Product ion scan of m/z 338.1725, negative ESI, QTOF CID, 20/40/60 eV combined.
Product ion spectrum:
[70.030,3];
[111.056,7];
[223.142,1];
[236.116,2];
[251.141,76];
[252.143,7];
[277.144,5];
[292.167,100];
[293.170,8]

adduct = [M+HCOO]-
formula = C15H23N3O3
smiles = Cc1noc(C)c1NC(=O)NC1CCOC2(CCCC2)C1
name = 3-(3,5-dimethyl-1,2-oxazol-4-yl)-1-{6-oxaspiro[4.5]decan-9-yl}urea
